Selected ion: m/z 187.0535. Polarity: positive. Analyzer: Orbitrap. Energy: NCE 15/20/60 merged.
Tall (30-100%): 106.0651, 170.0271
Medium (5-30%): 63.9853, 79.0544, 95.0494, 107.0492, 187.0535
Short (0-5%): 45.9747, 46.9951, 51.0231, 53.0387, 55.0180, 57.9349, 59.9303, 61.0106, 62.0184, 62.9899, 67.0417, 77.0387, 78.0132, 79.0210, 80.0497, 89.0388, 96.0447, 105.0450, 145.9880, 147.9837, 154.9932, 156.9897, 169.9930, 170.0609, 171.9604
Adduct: [M+H]+
Neutral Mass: 186.0463
Precursor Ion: C7H11N2O2S+
Formula: C7H10N2O2S
Class: Benzene and substituted derivatives / Benzenesulfonamides
Groups: primary amine; sulfonamide; benzene ring
Name: mafenide
Smiles: c1cc(S(N)(=O)=O)ccc1CN
